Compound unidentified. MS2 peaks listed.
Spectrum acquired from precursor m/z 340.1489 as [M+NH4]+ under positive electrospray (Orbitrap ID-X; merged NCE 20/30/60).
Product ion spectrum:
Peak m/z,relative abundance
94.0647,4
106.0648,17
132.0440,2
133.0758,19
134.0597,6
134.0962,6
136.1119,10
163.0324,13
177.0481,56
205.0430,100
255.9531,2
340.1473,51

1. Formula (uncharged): C14H13F3N6
2. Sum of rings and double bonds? 10
3. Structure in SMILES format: n1c(N(C)CCc2ccncc2)ccc2nnc(C(F)(F)F)n12
